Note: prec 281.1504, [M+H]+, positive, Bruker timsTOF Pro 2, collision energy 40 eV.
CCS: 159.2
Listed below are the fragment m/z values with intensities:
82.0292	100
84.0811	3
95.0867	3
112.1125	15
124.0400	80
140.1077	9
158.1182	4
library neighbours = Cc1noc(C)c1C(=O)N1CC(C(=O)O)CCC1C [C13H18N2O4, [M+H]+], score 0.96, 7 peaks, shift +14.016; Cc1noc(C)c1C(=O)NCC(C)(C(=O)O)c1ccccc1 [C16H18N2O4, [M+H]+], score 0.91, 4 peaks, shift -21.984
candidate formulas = C14H20N2O4 (+2.9 ppm), C12H25O5P (-3.0 ppm), C13H25ClO4 (-3.6 ppm); 19 CHNOPSFCl formulas within 10 ppm
formula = C14H20N2O4
precursor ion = C14H21N2O4+
fragments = 158.1182 C8H16NO2+, 140.1077 C8H14NO+, 124.0400 C6H6NO2+, 112.1125 C7H14N+, 82.0292 C4H4NO+
groups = carboxylic acid; amide; piperidine
smiles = Cc1noc(C)c1C(=O)N1C(C)CCC(C(=O)O)C1C
